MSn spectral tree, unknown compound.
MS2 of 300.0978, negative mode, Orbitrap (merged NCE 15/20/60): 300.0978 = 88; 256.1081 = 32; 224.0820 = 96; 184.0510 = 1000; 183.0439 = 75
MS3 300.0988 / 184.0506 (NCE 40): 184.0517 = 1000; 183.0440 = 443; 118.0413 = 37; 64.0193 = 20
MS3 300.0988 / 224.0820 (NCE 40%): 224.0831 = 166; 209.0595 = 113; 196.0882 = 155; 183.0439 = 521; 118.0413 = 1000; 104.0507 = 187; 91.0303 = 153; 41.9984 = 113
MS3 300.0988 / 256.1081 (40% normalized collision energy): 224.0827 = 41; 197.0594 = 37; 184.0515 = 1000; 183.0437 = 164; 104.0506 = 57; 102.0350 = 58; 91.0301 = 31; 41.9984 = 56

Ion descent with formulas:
C15H14N3O4-, minus C5H8O3 gives C10H6N3O-
C15H14N3O4-, minus C2H4O3 gives C13H10N3O-
C15H14N3O4-, minus CO2 gives C14H14N3O2-
ADDUCT	[M-H]-
FORMULA	C15H15N3O4
SMILES	COCCCn1c(C(=O)O)cc2c(=O)n3ccccc3nc21
